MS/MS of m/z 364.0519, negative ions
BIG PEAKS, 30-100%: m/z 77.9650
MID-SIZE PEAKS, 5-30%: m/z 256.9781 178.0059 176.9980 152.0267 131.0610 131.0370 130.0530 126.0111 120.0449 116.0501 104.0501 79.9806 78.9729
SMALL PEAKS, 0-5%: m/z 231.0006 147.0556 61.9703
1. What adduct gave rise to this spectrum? [M-H]-
2. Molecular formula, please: C16H16ClN3O3S
3. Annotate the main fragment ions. 256.9781 C9H6ClN2O3S-; 152.0267 C8H7ClN-; 77.9650 NO2S-
4. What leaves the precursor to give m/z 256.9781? C7H9N
5. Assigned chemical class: Organoheterocyclic compounds > Diazanaphthalenes > Benzodiazines
6. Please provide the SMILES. Cc1ccccc1N1C(=O)c2cc(S(N)(=O)=O)c(Cl)cc2NC1C
7. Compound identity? BIDD:GT0410
8. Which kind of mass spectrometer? Orbitrap ID-X
9. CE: 60% (normalized)
